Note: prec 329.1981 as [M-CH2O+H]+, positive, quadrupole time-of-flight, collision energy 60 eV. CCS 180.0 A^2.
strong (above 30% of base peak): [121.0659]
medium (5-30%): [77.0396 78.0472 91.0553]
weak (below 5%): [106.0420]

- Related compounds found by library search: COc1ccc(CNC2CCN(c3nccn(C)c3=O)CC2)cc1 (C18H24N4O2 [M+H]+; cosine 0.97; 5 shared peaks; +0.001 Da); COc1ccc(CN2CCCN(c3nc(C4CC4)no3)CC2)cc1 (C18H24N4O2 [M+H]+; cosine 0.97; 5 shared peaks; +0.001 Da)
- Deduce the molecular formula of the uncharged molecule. C19H26N4O3
- Major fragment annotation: 121.0659 C8H9O+; 91.0553 C7H7+; 78.0472 C6H6+; 77.0396 C6H5+
- Structural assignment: CC(NCC1OCCN(C)C1c1cncn1C)c1ccc2c(c1)OCO2
